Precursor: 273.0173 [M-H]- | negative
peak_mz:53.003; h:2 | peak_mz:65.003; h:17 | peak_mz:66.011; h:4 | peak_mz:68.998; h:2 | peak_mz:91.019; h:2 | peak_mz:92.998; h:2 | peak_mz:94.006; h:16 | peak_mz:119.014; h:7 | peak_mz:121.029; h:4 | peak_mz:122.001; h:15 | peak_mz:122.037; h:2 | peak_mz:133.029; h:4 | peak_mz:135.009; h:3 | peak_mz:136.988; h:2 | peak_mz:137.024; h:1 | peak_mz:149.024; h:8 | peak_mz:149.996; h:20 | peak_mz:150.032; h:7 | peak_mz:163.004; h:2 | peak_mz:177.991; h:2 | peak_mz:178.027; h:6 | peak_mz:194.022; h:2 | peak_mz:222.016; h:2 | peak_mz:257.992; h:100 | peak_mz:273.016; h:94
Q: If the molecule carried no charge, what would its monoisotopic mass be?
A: 274.0244
Q: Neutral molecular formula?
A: C11H11ClO6
Q: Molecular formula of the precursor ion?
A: C11H10ClO6-
Q: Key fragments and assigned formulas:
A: 149.996 C7H2O4-; 149.024 C8H5O3-; 122.001 C6H2O3-; 119.014 C7H3O2-; 65.003 C4HO-
Q: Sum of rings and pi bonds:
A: 6
Q: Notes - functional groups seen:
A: lactone; phenol; alcohol; methoxy; benzene ring; aryl chloride
Q: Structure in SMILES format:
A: COc1c(O)c(Cl)c2c(c1O)C(=O)OC(C)C2O
Q: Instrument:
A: Orbitrap ID-X
Q: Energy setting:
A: stepped or merged NCE 20/30/60
